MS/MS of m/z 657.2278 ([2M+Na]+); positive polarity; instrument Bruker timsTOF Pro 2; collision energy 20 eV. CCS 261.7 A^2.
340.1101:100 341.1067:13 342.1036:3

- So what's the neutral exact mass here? 317.1198
- Neutral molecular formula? C16H19N3O2S
